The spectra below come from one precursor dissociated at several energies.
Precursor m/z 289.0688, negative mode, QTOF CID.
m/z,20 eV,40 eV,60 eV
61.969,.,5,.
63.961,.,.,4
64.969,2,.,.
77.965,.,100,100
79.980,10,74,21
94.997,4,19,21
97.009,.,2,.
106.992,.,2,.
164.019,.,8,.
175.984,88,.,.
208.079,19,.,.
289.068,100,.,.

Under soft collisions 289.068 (C11H17N2O3S2-) leads; under hard collisions 77.965 (NO2S-) leads.
Q: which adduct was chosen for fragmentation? [M-H]-. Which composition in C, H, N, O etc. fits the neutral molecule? C11H18N2O3S2. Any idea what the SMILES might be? CC(C)CC(=O)NCCc1ccc(S(N)(=O)=O)s1. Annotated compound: 3-methyl-N-[2-(5-sulfamoylthiophen-2-yl)ethyl]butanamide.
